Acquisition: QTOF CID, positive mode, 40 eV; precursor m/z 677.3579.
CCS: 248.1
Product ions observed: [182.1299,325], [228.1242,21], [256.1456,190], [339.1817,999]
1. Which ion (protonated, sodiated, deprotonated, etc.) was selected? [2M+H]+
2. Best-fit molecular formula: C19H22N4O2
3. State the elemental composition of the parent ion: C38H45N8O4+
4. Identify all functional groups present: amide; tertiary amine; nitrile; benzene ring; piperazine
5. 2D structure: Cc1cc(CN2CCN(C(=O)CCc3ccc(C#N)cc3)CC2)on1
